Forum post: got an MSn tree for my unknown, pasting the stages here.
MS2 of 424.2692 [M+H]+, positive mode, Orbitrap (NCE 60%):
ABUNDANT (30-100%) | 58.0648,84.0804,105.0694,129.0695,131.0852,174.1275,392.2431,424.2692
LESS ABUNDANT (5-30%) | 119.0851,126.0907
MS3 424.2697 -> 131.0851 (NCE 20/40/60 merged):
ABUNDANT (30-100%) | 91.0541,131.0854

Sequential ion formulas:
C23H38NO6+ -(C13H27NO6)-> C10H11+
formula: C23H37NO6
class: Lipids and lipid-like molecules / Prenol lipids
name: Lappaconine
smiles: CCN1CC2(O)CCC(OC)C34C1C(CC23)C1(O)CC(OC)C2CC4C1(O)C2OC
main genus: Aconitum
